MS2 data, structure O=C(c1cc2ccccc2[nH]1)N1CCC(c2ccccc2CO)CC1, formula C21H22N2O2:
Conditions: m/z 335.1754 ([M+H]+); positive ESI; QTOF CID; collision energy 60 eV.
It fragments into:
big peaks, > 30 % at m/z 89.040,116.052,128.063,129.070,144.045.
mid-size peaks, 5–30 % at m/z 91.055,105.071,115.055,127.055,141.071,142.078,174.129.
